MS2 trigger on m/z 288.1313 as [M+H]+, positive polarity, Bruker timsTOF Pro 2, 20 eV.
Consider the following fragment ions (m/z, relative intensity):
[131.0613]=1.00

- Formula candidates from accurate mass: C8H22N3O6P (-2.1 ppm), C16H15F2N3 (+2.2 ppm), C10H20ClF2N3O2 (+9.8 ppm); 26 CHNOPSFCl formulas within 10 ppm
- Which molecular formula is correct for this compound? C16H15F2N3
- Give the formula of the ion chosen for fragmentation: C16H16F2N3+
- Proposed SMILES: Fc1ccc(F)c(CCNCc2ccc3cn[nH]c3c2)c1
